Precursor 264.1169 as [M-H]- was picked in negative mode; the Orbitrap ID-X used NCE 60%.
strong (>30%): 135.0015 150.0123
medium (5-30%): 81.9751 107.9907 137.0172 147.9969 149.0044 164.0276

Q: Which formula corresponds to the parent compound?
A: C13H19N3OS
Q: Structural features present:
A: alcohol, thiophene, pyrimidine
Q: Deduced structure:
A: CC(C)(C)CC(O)CNc1ncnc2ccsc12
